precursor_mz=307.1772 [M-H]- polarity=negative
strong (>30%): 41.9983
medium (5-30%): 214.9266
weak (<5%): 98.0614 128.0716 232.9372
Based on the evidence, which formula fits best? C15H24N4O3
Main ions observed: 41.9983 CNO-
Hallmark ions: 41.9983 = cyanate
Structure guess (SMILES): CCNC(=O)N1CCCCC1c1nnc(C2CCOCC2)o1
Which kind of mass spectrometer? Orbitrap ID-X
CE: 60% (normalized)
